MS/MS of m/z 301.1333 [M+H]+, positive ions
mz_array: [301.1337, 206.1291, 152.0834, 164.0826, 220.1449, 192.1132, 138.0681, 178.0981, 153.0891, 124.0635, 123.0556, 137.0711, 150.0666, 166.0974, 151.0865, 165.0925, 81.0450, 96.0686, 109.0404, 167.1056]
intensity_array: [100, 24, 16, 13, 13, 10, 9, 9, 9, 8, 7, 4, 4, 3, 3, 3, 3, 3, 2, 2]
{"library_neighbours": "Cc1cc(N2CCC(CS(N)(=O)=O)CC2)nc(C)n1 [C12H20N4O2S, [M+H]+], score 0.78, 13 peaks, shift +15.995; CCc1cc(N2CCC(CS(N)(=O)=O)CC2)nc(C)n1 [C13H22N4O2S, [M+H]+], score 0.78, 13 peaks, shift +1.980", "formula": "C12H20N4O3S", "smiles": "C(C1CN(c2cc(C)nc(OC)n2)CC1C)S(N)(=O)=O", "instrument": "Bruker timsTOF Pro 2", "collision_energy": "20/40/60 eV combined", "ccs": "167.5"}
